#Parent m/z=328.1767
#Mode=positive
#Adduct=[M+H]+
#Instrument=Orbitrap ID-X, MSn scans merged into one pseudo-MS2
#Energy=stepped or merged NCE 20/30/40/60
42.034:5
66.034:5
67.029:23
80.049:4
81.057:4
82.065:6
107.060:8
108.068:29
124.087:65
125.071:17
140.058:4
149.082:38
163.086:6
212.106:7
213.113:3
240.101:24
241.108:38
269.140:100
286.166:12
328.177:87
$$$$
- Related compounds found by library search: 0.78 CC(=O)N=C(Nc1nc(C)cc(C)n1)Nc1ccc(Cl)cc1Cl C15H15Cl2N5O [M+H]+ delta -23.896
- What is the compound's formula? C17H21N5O2
- Annotate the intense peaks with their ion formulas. 286.166 C15H20N5O+; 269.140 C15H17N4O+; 241.108 C13H13N4O+; 149.082 C7H9N4+; 124.087 C6H10N3+; 108.068 C6H8N2+; 107.060 C6H7N2+; 67.029 C3H3N2+
- Sum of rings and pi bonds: 10
- functional_groups: aniline nitrogen; guanidine; benzene ring; pyrimidine
- Please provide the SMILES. CCOc1ccc(NC(=NC(C)=O)Nc2nc(C)cc(C)n2)cc1
